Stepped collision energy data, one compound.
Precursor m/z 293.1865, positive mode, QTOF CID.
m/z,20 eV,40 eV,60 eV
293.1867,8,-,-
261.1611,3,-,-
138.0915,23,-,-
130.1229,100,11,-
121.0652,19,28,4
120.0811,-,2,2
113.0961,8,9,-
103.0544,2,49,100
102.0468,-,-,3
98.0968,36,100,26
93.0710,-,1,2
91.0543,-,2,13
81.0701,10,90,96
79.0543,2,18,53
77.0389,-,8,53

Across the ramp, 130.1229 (C7H16NO+) is the base peak at the low end and 103.0544 (C8H7+) at the high end.
- which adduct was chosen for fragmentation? [M+H]+
- Annotate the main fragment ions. 138.0915 C8H12NO+; 130.1229 C7H16NO+; 121.0652 C8H9O+; 103.0544 C8H7+; 98.0968 C6H12N+; 91.0543 C7H7+; 81.0701 C6H9+; 79.0543 C6H7+
- Neutral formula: C16H24N2O3
- Propose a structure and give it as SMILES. COC1CCCCC1NC(=O)NC(CO)c1ccccc1
